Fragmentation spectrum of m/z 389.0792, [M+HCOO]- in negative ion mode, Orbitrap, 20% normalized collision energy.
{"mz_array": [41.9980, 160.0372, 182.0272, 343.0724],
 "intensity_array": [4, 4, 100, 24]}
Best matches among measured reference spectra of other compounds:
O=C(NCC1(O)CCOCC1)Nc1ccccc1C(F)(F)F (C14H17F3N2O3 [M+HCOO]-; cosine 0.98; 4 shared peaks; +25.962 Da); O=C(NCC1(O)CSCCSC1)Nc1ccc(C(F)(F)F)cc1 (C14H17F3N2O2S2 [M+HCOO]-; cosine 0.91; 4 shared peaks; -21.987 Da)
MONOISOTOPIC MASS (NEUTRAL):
344.0806
Composition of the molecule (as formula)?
C15H15F3N2O2S
Peak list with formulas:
343.0724 C15H14F3N2O2S-; 160.0372 C7H5F3N-; 41.9980 CNO-
Neutral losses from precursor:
CH2O2 (formic acid from the adduct) to 343.0724
Structural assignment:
CC(O)(CNC(=O)Nc1cccc(C(F)(F)F)c1)c1cccs1
